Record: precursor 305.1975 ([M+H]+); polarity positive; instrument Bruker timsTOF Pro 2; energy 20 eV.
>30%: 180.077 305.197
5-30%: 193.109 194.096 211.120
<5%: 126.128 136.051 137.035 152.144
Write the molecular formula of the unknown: C16H24N4O2
Q: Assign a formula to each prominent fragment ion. 211.120 C9H15N4O2+, 193.109 C9H13N4O+, 180.077 C8H10N3O2+, 126.128 C8H16N+
Inferred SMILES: n1cc(OC)cnc1C(=O)N1CCN(C)CC12CCCCC2
What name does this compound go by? 1-(5-methoxypyrimidine-2-carbonyl)-4-methyl-1,4-diazaspiro[5.5]undecane
